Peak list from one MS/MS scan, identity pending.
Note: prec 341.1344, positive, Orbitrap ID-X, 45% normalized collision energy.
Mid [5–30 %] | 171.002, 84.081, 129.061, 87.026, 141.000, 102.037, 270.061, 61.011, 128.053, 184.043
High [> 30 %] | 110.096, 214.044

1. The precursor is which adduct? [M+H]+
2. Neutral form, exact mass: 340.1279
3. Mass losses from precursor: C4H9N (pyrrolidine) to 270.061
4. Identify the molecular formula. C16H24N2O2S2
5. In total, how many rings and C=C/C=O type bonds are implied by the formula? 6
6. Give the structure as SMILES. O=S(=O)(c1ccccc1)N1CCCSCC1CN1CCCC1
